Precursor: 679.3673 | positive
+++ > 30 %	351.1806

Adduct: [2M+Na]+
Formula: C18H24N4O2
Precursor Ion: C36H48N8NaO4+
Rdbe: 9
Instrument: Bruker timsTOF Pro 2
Collision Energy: 40 eV
Ccs: 265.6
